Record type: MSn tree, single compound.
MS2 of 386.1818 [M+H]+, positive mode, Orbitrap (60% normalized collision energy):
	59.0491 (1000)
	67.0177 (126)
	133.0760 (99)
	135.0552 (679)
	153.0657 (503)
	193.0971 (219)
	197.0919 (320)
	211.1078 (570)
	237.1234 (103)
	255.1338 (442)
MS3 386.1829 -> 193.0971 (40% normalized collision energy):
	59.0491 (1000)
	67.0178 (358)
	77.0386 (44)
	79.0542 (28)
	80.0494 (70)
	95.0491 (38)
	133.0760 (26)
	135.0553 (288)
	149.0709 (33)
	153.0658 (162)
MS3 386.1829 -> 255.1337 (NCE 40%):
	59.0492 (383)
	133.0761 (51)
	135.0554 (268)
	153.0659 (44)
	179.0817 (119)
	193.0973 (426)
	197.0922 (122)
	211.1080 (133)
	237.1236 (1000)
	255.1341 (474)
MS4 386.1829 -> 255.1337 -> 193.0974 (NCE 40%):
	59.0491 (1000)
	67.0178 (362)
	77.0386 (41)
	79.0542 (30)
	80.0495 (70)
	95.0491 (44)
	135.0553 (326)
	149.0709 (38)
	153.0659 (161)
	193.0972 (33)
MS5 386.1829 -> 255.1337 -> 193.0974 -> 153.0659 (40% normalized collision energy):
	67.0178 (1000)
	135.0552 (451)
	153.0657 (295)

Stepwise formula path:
C19H24N5O4+ -(C9H11N3O2)-> C10H13N2O2+
Q: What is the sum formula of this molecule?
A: C19H23N5O4
Q: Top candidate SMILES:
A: COCCn1nc(C(=O)N2CC(=O)Nc3cnccc32)c2c1C(C)OC(C)C2
